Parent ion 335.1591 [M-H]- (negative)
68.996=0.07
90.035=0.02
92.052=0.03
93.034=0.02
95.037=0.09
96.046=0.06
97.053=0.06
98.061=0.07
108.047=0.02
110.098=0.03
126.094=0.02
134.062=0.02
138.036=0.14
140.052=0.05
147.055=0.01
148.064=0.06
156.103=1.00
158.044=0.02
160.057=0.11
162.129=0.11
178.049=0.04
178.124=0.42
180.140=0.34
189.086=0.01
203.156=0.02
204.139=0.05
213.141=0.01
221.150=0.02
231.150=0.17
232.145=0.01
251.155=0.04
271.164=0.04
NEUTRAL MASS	336.1661
FORMULA	C15H23F3N2O3
FRAGMENTS	180.140 C11H18NO-, 178.124 C11H16NO-, 156.103 C8H14NO2-
SMILES	C(C(=O)O)N(C(=O)C1CCN(CC(F)(F)F)C1)C1CCCCC1
INSTRUMENT	Bruker timsTOF Pro 2
COLLISION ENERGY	40 eV
CCS	192.1
